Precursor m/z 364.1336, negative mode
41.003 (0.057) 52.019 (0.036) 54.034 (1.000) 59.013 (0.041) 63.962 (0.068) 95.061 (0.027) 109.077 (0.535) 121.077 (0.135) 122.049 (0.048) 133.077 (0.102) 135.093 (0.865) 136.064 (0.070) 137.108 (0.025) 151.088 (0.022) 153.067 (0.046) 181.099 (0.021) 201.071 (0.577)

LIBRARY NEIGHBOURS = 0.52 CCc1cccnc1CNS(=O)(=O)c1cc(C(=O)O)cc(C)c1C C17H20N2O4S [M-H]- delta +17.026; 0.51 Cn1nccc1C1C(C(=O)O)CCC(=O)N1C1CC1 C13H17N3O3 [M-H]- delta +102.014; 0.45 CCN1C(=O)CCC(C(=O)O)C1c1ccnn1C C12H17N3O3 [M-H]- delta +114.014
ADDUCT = [M-H]-
FORMULA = C17H23N3O4S
FRAGMENTS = 201.071 C8H13N2O2S-; 135.093 C8H11N2-; 121.077 C7H9N2-; 109.077 C6H9N2-; 63.962 O2S-
DIAGNOSTIC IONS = 59.013 = acetate or sugar cross-ring ion
SMILES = CCc1nn(C)c(CC)c1S(=O)(=O)NC(C(=O)O)c1cccc(C)c1
INSTRUMENT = Orbitrap ID-X
COLLISION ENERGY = NCE 60
